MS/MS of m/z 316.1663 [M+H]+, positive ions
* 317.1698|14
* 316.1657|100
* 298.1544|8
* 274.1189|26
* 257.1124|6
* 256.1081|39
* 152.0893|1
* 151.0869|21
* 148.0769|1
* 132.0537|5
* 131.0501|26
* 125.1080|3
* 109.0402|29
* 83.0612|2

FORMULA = C17H21N3O3
FRAGMENTS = 298.1544 C17H20N3O2+, 274.1189 C14H16N3O3+, 256.1081 C14H14N3O2+, 151.0869 C8H11N2O+, 131.0501 C9H7O+, 125.1080 C7H13N2+, 109.0402 C5H5N2O+
SMILES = Cc1nn(C(C)C)cc1C(=O)NCCc1ccc(C(=O)O)cc1
NAME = 4-(2-{[3-methyl-1-(propan-2-yl)-1H-pyrazol-4-yl]formamido}ethyl)benzoic acid
INSTRUMENT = Bruker timsTOF Pro 2
COLLISION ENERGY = 20 eV
CCS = 175.0
